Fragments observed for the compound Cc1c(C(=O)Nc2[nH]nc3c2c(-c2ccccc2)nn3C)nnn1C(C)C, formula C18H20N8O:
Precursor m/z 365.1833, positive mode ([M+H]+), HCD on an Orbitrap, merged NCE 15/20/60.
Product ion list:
169.108 (100), 197.082 (49), 170.071 (32), 170.092 (21), 42.034 (16), 84.080 (14), 365.183 (12), 54.034 (5), 69.044 (4), 143.060 (3), 110.035 (3), 155.060 (3), 182.058 (3), 131.060 (3), 214.109 (3), 124.076 (3), 82.028 (2), 240.088 (2), 199.098 (2)
